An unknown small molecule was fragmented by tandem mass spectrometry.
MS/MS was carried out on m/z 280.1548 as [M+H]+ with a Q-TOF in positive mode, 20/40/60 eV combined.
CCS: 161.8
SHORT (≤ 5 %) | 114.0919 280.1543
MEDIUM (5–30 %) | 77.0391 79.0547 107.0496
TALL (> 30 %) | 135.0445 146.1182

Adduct [M+H]+ -> M = 280.1548 - 1.0073 = 279.1475 Da
Got 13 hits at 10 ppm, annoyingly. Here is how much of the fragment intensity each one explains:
C8H21N7O2S -0.8 ppm, 36%
C15H21NO4 +1.7 ppm, 100%
C9H22N5O3P +5.4 ppm, 36%
Result: C15H21NO4 explains the most MS/MS signal at +1.7 ppm, RDBE 6.
Interpretation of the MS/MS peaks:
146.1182 C7H16NO2+, loss of C8H6O2
135.0445 C8H7O2+, loss of C7H15NO2
114.0919 C6H12NO+, loss of C9H10O3
107.0496 C7H7O+, loss of C8H15NO3
79.0547 C6H7+, loss of C9H15NO4
77.0391 C6H5+, loss of C9H17NO4; phenyl
Parts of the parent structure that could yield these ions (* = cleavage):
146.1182 *N1CC(C)OC(COC)C1
135.0445 *C(=O)c1cccc(C)c1O
114.0919 *CC1CN(*)CC(C)O1
107.0496 *c1cccc(C)c1O
Record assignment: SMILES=COCC1CN(C(=O)c2cccc(C)c2O)CC(C)O1; formula=C15H21NO4
